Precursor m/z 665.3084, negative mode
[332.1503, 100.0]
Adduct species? [2M-H]-. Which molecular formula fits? C18H23NO5. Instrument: Bruker timsTOF Pro 2. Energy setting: 20 eV. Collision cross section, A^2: 266.3.
